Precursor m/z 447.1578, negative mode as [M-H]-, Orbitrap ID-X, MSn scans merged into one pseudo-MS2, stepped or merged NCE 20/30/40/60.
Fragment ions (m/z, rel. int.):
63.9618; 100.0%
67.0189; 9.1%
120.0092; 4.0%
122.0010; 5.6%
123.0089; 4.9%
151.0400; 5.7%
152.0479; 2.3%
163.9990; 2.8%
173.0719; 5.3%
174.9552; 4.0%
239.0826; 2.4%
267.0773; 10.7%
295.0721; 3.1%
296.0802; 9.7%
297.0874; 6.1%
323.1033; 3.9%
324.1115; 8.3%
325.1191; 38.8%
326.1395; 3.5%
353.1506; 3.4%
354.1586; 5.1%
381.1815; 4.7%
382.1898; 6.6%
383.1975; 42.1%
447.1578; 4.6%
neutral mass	448.1668
candidate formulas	C13H27F2N6O7P (+0.9 ppm), C18H29F4O6P (+2.9 ppm), C21H30ClFO7 (-3.0 ppm), C22H28N2O6S (-3.9 ppm); 117 CHNOPSFCl formulas within 5 ppm
formula	C22H28N2O6S
neutral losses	O2S (sulfur dioxide) to 383.1975
rdbe	10
smiles	CCOc1cc(C(=O)Nc2ccc(N3CCCS3(=O)=O)cc2)cc(OCC)c1OCC
